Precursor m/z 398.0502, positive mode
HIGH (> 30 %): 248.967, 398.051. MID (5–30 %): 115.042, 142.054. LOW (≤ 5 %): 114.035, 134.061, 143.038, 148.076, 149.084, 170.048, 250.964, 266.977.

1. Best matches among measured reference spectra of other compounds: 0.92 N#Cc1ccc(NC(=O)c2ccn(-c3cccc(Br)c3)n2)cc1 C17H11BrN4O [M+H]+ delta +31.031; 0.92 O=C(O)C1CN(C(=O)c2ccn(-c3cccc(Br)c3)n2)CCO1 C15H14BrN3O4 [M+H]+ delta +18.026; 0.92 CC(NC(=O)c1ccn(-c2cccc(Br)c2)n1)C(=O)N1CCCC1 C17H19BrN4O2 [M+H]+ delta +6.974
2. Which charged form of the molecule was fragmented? [M+H]+
3. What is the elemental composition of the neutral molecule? C19H16BrN3O2
4. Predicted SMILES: c1cc(C(=O)N2CCc3cc(OC)ccc32)nn1-c1cccc(Br)c1
5. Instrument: Bruker timsTOF Pro 2
6. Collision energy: stepped 20/40/60 eV
7. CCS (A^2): 188.5
